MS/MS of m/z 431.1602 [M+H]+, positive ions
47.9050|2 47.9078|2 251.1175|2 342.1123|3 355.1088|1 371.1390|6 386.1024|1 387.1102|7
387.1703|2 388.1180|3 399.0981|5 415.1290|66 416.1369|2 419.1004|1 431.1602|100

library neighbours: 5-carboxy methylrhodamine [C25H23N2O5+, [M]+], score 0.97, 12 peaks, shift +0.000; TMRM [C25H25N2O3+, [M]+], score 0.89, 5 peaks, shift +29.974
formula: C25H22N2O5
precursor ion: C25H23N2O5+
fragments: 415.1290 C24H19N2O5+, 387.1102 C23H17NO5+, 371.1390 C23H19N2O3+
rdbe: 16
groups: carboxylic acid, lactone, aniline nitrogen, benzene ring
smiles: CN(C)c1ccc2c(c1)Oc1cc(N(C)C)ccc1C21OC(=O)c2cc(C(=O)O)ccc21
instrument: Orbitrap ID-X, MSn scans merged into one pseudo-MS2
collision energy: merged NCE 20/40/60/75
